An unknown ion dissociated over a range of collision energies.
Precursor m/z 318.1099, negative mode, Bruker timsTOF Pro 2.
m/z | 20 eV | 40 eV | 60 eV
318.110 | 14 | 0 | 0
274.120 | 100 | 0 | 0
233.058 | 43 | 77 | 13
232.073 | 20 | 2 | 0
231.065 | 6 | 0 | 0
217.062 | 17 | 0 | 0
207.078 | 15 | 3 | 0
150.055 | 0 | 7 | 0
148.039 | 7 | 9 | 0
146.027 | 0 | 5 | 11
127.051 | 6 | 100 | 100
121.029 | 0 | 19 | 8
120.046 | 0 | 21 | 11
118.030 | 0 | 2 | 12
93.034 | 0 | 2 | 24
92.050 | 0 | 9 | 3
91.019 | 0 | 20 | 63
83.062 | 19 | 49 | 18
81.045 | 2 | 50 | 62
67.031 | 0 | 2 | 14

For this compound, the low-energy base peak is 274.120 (C14H16N3O3-) and the high-energy base peak is 127.051 (C5H7N2O2-).
Q: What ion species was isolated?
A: [M-H]-
Q: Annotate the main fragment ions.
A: 274.120 C14H16N3O3-, 232.073 C11H10N3O3-, 127.051 C5H7N2O2-, 121.029 C7H5O2-, 120.046 C7H6NO-, 118.030 C7H4NO-, 93.034 C6H5O-, 91.019 C6H3O-
Q: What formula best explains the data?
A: C15H17N3O5
Q: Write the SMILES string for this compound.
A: CC(C)c1noc(=O)n1CC(=O)NCc1ccc2c(c1)OCO2
